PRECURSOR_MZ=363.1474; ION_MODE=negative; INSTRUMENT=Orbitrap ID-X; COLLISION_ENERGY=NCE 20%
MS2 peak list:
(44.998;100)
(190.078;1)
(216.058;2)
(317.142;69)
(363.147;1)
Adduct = [M+HCOO]-
Candidate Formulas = C16H19FN4O2 (0.0 ppm), C17H23N2O2P (-1.6 ppm), C9H19FN10S (-2.2 ppm), C19H18N4O (+3.6 ppm), C9H16F2N10O (+4.8 ppm); 19 CHNOPSFCl formulas within 5 ppm
Formula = C16H19FN4O2
Smiles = CC1(NC(=O)NCc2ccc(-n3ccnc3)c(F)c2)CCOC1
